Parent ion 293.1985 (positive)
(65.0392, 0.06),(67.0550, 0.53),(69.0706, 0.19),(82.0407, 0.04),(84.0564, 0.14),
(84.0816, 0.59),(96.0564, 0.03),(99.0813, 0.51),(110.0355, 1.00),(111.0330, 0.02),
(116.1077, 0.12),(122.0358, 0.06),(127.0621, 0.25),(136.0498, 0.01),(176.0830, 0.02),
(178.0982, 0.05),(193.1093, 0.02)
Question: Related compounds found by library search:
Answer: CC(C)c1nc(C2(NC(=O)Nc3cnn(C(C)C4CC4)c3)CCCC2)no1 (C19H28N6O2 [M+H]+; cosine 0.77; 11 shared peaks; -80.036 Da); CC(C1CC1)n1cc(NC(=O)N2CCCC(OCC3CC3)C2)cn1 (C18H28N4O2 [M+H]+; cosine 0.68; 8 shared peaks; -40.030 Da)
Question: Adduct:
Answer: [M+H]+
Question: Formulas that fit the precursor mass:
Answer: C12H25FN4O3 (+0.5 ppm), C14H29ClN2O2 (-1.8 ppm), C15H24N4O2 (+4.4 ppm), C12H28N4O2S (-7.1 ppm), C10H25ClN8 (+7.4 ppm); 12 CHNOPSFCl formulas within 10 ppm
Question: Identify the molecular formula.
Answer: C15H24N4O2
Question: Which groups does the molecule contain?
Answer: methoxy; urea; pyrazole
Question: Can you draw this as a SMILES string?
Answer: COCC1(NC(=O)Nc2cnn(C(C)C3CC3)c2)CCC1
Question: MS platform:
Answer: Bruker timsTOF Pro 2
Question: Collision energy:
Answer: 40 eV
